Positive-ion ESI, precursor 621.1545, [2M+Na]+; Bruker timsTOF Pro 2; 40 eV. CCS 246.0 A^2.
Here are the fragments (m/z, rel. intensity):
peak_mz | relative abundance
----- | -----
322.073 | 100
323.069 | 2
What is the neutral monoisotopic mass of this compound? 299.0827. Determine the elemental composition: C13H17NO5S. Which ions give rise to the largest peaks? 322.073 C13H17NNaO5S+.
